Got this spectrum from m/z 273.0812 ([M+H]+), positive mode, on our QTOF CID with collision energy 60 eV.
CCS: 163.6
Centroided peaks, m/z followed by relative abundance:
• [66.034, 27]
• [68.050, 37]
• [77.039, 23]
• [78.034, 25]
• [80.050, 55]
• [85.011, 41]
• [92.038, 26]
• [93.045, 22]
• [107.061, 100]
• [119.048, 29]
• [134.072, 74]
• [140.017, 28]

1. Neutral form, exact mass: 272.0732
2. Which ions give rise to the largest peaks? 107.061 C6H7N2+; 92.038 C5H4N2+; 66.034 C4H4N+
3. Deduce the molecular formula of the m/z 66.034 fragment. C4H4N+
4. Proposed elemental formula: C13H12N4OS
5. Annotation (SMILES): Cc1csc2[nH]c(C=Cc3ccn(C)n3)nc(=O)c12
